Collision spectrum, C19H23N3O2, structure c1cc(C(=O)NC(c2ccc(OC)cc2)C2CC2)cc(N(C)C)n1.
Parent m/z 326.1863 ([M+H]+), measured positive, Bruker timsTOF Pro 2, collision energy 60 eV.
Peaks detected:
80.0504 18 C5H6N+
91.0546 27 C7H7+
94.0655 12
103.0545 11 C8H7+
107.0607 34 C6H7N2+
121.0652 29 C8H9O+
121.0766 25 C7H9N2+
122.0479 32 C6H6N2O+
122.0842 100 C7H10N2+
123.0556 35 C6H7N2O+
127.0545 8 C10H7+
128.0622 14 C10H8+
129.0698 11 C10H9+
131.0494 27 C9H7O+
145.0654 9 C10H9O+
146.0733 22 C8H8N3+
150.0668 18 C7H8N3O+
151.0746 25
164.0822 22 C8H10N3O+
166.0984 42 C8H12N3O+
